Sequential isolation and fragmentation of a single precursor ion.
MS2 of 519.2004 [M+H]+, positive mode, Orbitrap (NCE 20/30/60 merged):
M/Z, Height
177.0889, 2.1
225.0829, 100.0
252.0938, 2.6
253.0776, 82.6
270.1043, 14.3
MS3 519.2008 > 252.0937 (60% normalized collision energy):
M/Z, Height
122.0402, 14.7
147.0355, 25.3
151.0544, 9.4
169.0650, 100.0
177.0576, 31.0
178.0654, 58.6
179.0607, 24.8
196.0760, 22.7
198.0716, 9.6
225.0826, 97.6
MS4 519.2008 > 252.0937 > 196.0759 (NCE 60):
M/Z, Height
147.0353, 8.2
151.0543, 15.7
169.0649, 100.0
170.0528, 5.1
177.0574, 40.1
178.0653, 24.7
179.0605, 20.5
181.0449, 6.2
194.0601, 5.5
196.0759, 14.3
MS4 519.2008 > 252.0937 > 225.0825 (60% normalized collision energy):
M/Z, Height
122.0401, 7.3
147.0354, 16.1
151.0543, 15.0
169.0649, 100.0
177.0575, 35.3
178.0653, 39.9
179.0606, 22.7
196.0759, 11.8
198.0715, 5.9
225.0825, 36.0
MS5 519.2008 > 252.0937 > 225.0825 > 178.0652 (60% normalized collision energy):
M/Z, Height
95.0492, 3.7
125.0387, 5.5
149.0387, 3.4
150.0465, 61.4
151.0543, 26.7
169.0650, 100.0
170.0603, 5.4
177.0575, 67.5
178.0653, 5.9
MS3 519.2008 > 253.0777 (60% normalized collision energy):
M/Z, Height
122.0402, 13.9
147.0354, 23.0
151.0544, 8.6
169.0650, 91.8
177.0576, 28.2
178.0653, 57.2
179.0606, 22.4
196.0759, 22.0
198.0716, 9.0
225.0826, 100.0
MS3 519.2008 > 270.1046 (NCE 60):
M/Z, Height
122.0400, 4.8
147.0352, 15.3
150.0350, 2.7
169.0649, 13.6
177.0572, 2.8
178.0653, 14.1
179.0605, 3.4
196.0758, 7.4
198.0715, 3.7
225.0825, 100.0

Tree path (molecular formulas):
C26H27F4N4O3+ -(C11H16F3NO3)-> C15H11FN3+ -(CHN)-> C14H10FN2+ -(CH2FN)-> C13H8N+
C26H27F4N4O3+ -(C11H17F3N2O2)-> C15H10FN2O+
Question: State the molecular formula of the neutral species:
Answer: C26H26F4N4O3
Question: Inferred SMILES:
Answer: NC(=O)C(CC1CC1)C(CCC(F)(F)F)C(=O)NC1N=C(c2ccccc2)c2cccc(F)c2NC1=O
